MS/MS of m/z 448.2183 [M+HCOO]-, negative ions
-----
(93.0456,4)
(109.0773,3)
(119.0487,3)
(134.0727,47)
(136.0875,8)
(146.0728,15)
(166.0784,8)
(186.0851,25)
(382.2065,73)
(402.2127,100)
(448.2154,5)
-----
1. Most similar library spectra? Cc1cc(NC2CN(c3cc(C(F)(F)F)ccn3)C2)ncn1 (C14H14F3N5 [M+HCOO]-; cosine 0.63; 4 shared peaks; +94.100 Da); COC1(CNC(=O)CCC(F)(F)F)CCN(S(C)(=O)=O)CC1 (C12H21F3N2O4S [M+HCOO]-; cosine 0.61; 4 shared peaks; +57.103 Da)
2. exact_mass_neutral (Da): 403.2195
3. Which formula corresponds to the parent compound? C18H28F3N5O2
4. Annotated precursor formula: C19H29F3N5O4-
5. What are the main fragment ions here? 402.2127 C18H27F3N5O2-; 382.2065 C18H26F2N5O2-; 186.0851 C8H10F2N3-; 146.0728 C8H8N3-; 134.0727 C7H8N3-
6. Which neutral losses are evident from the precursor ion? CH2O2 (formic acid from the adduct) to 402.2127
7. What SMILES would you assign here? Cc1nn(C)c(C)c1C(NC(=O)NC1CCN(C(=O)C(C)C)CC1)C(F)(F)F
8. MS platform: Bruker timsTOF Pro 2
9. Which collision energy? stepped 20/40/60 eV
10. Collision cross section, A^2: 210.0
